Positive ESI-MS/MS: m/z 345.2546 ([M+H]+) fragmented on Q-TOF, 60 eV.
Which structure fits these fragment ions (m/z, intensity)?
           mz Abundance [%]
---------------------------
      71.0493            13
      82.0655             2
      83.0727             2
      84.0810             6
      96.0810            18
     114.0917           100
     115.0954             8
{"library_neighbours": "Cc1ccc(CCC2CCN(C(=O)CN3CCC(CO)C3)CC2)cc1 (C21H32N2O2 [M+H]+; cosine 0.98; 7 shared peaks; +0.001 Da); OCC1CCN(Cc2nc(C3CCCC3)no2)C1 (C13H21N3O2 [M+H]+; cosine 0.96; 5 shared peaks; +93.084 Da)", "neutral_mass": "344.2464", "candidate_formulas": "C19H37O3P (-2.1 ppm), C21H32N2O2 (+2.7 ppm), C16H30F2N6 (-7.8 ppm), C26H32 (-8.9 ppm), C19H31F3N2 (+9.8 ppm); 14 CHNOPSFCl formulas within 10 ppm", "formula": "C21H32N2O2", "fragments": "114.0917 C6H12NO+; 96.0810 C6H10N+; 84.0810 C5H10N+; 71.0493 C4H7O+", "rdbe": "7", "smiles": "CC(C)(C)c1ccc(C2CCCN2C(=O)CN2CCC(CO)C2)cc1", "name": "1-[2-(4-tert-butylphenyl)pyrrolidin-1-yl]-2-[3-(hydroxymethyl)pyrrolidin-1-yl]ethan-1-one"}
